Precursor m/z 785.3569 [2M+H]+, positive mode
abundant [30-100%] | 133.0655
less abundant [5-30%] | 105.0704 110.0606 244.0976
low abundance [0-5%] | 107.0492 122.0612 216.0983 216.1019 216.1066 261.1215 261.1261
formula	C23H24N2O4
precursor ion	C46H49N4O8+
fragments	244.0976 C14H14NO3+, 133.0655 C9H9O+, 110.0606 C6H8NO+
smiles	c1cc(CC(=O)NC2CCOc3ccccc32)ccc1OCc1c(C)noc1C
instrument	Bruker timsTOF Pro 2
collision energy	60 eV
ccs	274.5
